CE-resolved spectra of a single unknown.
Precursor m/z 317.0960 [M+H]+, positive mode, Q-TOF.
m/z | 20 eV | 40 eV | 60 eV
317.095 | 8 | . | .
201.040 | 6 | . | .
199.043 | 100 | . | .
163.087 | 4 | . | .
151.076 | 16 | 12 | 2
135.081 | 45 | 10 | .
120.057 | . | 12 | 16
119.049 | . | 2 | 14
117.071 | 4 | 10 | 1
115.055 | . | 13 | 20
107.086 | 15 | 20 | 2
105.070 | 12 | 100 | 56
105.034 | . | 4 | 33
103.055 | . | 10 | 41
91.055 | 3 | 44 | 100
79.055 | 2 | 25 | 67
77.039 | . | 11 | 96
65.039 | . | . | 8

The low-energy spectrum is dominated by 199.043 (C9H11O3S+), the high-energy spectrum by 91.055 (C7H7+).
fragments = 199.043 C9H11O3S+, 135.081 C9H11O+, 120.057 C8H8O+, 119.049 C8H7O+, 117.071 C9H9+, 115.055 C9H7+, 107.086 C8H11+, 105.070 C8H9+
formula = C16H16N2O3S
smiles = COc1ccc(S(=O)(=O)n2cnc3ccccc32)c(C)c1C
name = 1-(4-methoxy-2,3-dimethylbenzenesulfonyl)-1H-1,3-benzodiazole
